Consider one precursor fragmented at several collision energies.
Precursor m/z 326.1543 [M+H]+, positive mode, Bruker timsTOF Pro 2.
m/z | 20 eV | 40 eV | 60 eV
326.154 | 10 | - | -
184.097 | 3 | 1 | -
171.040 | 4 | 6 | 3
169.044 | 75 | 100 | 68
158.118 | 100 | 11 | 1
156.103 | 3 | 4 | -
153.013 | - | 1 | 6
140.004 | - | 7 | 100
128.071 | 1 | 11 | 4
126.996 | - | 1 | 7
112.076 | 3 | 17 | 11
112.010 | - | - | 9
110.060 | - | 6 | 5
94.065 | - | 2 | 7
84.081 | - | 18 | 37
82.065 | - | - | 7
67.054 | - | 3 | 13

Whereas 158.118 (C8H16NO2+) is the most intense fragment under gentle conditions, 140.004 (C5H4N2OS+) prevails under harsh ones.
Q: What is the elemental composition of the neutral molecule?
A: C15H23N3O3S
Q: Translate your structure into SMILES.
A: CCCc1csc(NC(=O)N2CCC(C(=O)OCC)CC2)n1
